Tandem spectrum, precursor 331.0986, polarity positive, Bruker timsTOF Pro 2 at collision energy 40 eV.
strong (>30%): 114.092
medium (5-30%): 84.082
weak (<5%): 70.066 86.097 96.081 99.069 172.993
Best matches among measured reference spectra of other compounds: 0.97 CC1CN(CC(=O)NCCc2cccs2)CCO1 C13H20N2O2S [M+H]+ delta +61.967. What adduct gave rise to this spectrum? [M+H]+. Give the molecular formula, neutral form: C15H20Cl2N2O2. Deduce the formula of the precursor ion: C15H21Cl2N2O2+. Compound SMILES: CC1CN(CC(=O)NCCc2ccc(Cl)cc2Cl)CCO1. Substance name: N-[2-(2,4-dichlorophenyl)ethyl]-2-(2-methylmorpholin-4-yl)acetamide.
